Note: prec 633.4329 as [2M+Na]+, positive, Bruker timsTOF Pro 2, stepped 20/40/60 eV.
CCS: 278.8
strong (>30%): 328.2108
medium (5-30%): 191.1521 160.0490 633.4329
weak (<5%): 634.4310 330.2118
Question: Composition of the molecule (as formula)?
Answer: C16H27N5O
Question: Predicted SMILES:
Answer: Cc1cc(NC(=O)N2CCC(CN3CCCCC3)C2)nn1C
